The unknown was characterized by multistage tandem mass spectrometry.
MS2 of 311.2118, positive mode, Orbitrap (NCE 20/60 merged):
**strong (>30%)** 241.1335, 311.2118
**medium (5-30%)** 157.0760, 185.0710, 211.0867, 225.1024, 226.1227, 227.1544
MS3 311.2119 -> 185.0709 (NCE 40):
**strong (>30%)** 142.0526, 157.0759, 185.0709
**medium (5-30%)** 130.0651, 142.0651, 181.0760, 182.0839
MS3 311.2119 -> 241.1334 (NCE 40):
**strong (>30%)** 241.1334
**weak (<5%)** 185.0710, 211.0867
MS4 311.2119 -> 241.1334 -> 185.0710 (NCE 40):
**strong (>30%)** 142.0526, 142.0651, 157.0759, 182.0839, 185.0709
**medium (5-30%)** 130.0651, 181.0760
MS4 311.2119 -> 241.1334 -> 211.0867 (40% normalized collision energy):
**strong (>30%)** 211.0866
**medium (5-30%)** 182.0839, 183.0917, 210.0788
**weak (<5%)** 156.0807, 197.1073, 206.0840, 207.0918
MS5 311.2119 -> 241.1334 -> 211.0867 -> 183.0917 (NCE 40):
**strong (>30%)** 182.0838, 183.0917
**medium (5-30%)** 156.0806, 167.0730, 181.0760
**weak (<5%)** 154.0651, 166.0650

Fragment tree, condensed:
C20H27N2O+ -(C9H18)-> C11H9N2O+
C20H27N2O+ -(C5H10)-> C15H17N2O+ -(C4H8)-> C11H9N2O+
C20H27N2O+ -(C5H10)-> C15H17N2O+ -(C2H6)-> C13H11N2O+ -(CO)-> C12H11N2+
ADDUCT: [M+H]+
FORMULA: C20H26N2O
SMILES: CCCCCNc1c2c(nc3ccccc13)CC(C)(C)CC2=O
